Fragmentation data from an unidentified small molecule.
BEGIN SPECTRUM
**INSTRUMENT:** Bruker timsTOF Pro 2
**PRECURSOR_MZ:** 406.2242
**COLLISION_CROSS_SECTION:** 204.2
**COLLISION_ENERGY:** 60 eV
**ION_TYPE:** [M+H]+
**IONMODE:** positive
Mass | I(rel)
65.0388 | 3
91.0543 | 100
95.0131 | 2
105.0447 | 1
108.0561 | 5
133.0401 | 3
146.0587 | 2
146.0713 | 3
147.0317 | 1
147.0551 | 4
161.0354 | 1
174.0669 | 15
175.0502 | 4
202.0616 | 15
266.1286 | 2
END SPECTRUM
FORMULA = C23H27N5O2
SMILES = Cn1cc(-n2cc(C(=O)NCC3CCCCN3Cc3ccccc3)ccc2=O)cn1
NAME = N-[(1-benzylpiperidin-2-yl)methyl]-1-(1-methyl-1H-pyrazol-4-yl)-6-oxo-1,6-dihydropyridine-3-carboxamide
